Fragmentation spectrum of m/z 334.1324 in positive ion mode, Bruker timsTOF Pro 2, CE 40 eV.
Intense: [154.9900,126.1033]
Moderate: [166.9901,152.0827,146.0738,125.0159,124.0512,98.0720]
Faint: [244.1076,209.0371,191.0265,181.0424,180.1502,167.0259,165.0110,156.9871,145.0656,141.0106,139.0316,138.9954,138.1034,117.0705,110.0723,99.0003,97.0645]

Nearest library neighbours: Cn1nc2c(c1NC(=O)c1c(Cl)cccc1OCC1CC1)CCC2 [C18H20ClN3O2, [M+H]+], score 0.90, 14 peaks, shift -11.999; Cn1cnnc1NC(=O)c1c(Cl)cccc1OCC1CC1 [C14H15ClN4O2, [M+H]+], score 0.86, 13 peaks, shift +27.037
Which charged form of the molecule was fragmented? [M+H]+
Candidate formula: C17H20ClN3O2
Formula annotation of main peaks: 166.9901 C8H4ClO2+, 154.9900 C7H4ClO2+, 152.0827 C7H10N3O+, 126.1033 C6H12N3+, 125.0159 C7H6Cl+, 124.0512 C5H6N3O+, 110.0723 C5H8N3+, 98.0720 C4H8N3+
Signature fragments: 125.0159 = chlorobenzyl
What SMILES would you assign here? CCn1ncc(C)c1NC(=O)c1c(Cl)cccc1OCC1CC1
